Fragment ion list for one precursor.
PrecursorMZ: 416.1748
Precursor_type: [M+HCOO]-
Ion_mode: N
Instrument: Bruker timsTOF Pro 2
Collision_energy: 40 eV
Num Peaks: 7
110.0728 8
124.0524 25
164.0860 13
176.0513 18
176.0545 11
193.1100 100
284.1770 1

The [M+HCOO]- assignment implies a neutral mass of 416.1748 - 44.9982 = 371.1766 Da.
55 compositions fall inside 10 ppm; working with C19H22FN5O2 (+2.3 ppm; RDBE 11).
Sub-formulas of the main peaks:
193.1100 C9H13N4O-, loss of C11H10FNO3
176.0513 C10H7FNO-, loss of C10H16N4O3
110.0728 C5H8N3-, loss of C15H15FN2O4
Product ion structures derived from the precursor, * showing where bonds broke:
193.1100 *N1CCN(c2nccc(OC)n2)CC1
176.0513 *C(=O)NC1CC1c1cccc(F)c1
Assigned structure COc1ccnc(N2CCN(C(=O)NC3CC3c3cccc(F)c3)CC2)n1; molecular formula C19H22FN5O2.
